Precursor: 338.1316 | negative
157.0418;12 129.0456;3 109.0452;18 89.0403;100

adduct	[M-H]-
candidate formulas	C19H18FN3O2 (+1.7 ppm), C9H19F2N9OS (-3.7 ppm), C19H21N3OS (-4.9 ppm), C12H23FN3O5P (+8.7 ppm); 50 CHNOPSFCl formulas within 10 ppm
formula	C19H18FN3O2
name	2-fluoro-5-methyl-N-{1-[(methylcarbamoyl)methyl]-1H-indol-6-yl}benzamide
smiles	CNC(=O)Cn1ccc2ccc(NC(=O)c3cc(C)ccc3F)cc21
instrument	Bruker timsTOF Pro 2
collision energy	60 eV
ccs	185.1
